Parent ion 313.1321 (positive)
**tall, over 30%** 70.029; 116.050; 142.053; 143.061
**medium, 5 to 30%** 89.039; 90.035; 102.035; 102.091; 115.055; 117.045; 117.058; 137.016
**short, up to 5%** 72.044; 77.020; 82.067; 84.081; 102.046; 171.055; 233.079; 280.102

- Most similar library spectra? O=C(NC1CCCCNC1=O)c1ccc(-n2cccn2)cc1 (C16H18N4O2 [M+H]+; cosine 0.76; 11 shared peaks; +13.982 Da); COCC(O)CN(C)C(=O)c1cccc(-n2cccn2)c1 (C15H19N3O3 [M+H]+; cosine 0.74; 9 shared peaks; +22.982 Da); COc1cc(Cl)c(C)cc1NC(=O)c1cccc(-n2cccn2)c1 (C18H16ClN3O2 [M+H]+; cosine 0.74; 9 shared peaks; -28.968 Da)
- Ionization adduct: [M+H]+
- Which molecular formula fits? C15H21ClN2O3
- Main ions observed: 143.061 C9H7N2+; 142.053 C9H6N2+; 116.050 C8H6N+; 89.039 C7H5+; 70.029 C3H4NO+
- 2D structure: COC(CNC(=O)N1CCOC(C)C1)c1ccc(Cl)cc1
- MS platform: Bruker timsTOF Pro 2
- Collision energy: 60 eV
- CCS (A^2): 175.7
